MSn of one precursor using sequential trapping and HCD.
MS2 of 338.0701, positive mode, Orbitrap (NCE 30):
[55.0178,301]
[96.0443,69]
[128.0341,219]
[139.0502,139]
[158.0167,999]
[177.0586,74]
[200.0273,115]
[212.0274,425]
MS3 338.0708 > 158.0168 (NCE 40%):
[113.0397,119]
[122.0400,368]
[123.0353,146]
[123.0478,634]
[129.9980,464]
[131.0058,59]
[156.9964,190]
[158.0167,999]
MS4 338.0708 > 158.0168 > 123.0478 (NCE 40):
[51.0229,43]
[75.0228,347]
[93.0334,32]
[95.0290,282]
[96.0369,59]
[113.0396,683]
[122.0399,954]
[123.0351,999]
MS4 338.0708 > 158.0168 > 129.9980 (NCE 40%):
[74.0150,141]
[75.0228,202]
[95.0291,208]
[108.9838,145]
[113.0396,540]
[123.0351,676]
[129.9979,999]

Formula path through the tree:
C15H14ClFN3O3+ -(C8H8N2O3)-> C7H6ClFN+ -(Cl)-> C7H6FN+
C15H14ClFN3O3+ -(C8H8N2O3)-> C7H6ClFN+ -(CH2N)-> C6H4ClF+
{"adduct": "[M+H]+", "formula": "C15H13ClFN3O3", "smiles": "Cc1cc(C(=O)N2CC(C(=O)Nc3ccc(F)c(Cl)c3)C2)no1"}
